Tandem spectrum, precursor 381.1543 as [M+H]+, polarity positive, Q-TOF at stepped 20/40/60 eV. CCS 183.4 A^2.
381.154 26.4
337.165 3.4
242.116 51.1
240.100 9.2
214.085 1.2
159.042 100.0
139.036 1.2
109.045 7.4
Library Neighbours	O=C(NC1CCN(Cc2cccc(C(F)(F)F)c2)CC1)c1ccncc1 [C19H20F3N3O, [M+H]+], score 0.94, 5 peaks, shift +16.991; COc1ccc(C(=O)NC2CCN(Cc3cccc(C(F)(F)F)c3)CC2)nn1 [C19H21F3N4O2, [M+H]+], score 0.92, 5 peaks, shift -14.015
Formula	C18H19F3N4O2
Fragments	242.116 C13H15F3N+; 240.100 C13H13F3N+; 159.042 C8H6F3+
Smiles	O=C(O)c1ccc(NC2CCN(Cc3cccc(C(F)(F)F)c3)CC2)nn1
Name	6-[(1-{[3-(trifluoromethyl)phenyl]methyl}piperidin-4-yl)amino]pyridazine-3-carboxylic acid
